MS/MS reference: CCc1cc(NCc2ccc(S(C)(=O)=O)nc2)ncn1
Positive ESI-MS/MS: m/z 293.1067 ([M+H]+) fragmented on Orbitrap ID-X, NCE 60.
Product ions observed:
**mid [5 to 30%]** 53.0386, 80.0495 [C5H6N+], 107.0605 [C6H7N2+], 108.0683 [C6H8N2+], 123.0792 [C6H9N3+], 174.1028
**high [over 30%]** 108.0445, 213.1139 [C12H13N4+]
